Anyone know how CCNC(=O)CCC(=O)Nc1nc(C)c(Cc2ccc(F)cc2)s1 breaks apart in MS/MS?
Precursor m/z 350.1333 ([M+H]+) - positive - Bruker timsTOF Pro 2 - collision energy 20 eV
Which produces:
strong (>30%): 223.0705 [C11H12FN2S+] 305.0756 [C15H14FN2O2S+] 128.0714 [C6H10NO2+]
medium (5-30%): 350.1330 [C17H21FN3O2S+] 225.0669 307.0727
Collision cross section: 186.6
